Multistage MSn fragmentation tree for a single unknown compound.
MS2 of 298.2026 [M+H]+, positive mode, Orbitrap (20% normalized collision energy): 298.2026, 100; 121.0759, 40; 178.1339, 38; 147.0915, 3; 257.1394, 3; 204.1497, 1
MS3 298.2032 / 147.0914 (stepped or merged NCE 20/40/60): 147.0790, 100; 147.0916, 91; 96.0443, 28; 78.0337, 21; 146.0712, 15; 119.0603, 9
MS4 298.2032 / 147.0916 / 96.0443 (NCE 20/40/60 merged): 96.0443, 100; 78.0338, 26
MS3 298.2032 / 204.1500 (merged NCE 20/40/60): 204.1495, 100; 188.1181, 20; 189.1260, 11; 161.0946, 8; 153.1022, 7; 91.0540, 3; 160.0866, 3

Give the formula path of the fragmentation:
C17H24N5+, minus C8H13N3 gives C9H11N2+
C17H24N5+, minus C5H6N2 gives C12H18N3+
{"formula": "C17H23N5", "smiles": "n1c(CC)cc(CC)nc1N1CCN(c2ccccn2)CC1"}
